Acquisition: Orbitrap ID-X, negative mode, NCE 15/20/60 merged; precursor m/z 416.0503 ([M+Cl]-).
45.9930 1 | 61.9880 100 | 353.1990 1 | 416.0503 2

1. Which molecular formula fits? C16H14ClF2N5O2
2. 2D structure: Cn1cc(C(=O)NCCc2nc(-c3ccc(Cl)cc3)no2)c(C(F)F)n1
